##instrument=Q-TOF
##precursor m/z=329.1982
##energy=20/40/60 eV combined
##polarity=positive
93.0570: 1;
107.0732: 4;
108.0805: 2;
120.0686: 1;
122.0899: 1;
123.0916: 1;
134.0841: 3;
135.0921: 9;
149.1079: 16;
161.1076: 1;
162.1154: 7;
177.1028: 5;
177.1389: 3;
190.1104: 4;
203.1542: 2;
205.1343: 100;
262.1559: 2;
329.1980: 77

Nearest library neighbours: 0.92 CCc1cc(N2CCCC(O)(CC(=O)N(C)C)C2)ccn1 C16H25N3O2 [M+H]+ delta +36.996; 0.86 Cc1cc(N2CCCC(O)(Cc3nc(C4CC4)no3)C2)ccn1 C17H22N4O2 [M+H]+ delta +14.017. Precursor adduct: [M+H]+. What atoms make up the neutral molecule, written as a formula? C18H24N4O2. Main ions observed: 205.1343 C12H17N2O+, 149.1079 C9H13N2+, 135.0921 C8H11N2+. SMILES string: C1CC1c1noc(CC2(O)CCCN(c3ccnc(CC)c3)C2)n1.
